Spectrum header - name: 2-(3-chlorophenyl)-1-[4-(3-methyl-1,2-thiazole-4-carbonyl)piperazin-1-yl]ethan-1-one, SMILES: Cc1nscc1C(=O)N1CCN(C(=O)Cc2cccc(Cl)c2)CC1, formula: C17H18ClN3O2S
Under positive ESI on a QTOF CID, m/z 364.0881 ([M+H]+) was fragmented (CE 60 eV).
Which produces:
strong (>30%): 125.016 126.001
medium (5-30%): 84.976 86.991 89.039 98.007 99.000 100.023
CCS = 174.0
